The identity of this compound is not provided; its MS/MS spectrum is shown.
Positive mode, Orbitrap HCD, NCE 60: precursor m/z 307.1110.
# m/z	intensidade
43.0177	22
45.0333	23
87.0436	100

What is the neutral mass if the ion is [M+H]+? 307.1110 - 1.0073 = 306.1037 Da.
For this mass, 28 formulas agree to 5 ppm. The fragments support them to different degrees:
C15H18N2O3S -0.3 ppm, 100%
C9H17F3N2O6 -0.5 ppm, 100%
C17H19ClO3 +4.7 ppm, 100%
The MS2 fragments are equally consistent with C15H18N2O3S and with C17H19ClO3; C15H18N2O3S is the formula (-0.3 ppm, RDBE 8).
Working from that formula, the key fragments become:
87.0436 C4H7O2+, loss of C11H12N2OS
45.0333 C2H5O+, loss of C13H14N2O2S
43.0177 C2H3O+, loss of C13H16N2O2S
Explained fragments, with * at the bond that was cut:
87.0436 *CC(=O)OCC
The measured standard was ethyl 4-[(3-methyl-4-oxo-3,4-dihydroquinazolin-2-yl)sulfanyl]butanoate (C15H18N2O3S), SMILES CCOC(=O)CCCSc1nc2ccccc2c(=O)n1C.
